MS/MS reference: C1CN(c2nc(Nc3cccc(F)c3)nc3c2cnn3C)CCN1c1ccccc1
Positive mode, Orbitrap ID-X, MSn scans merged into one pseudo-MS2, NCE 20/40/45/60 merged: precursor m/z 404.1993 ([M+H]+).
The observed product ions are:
strong (>30%): 285.1256 [C14H14FN6+]
medium (5-30%): 404.1993 [C22H23FN7+] 311.1413 [C16H16FN6+] 242.0834 [C12H9FN5+] 121.0507 120.0806 [C8H10N+] 44.0494 [C2H6N+]
weak (<5%): 146.0962 [C10H12N+] 104.0493 [C7H6N+] 77.0384 [C6H5+]
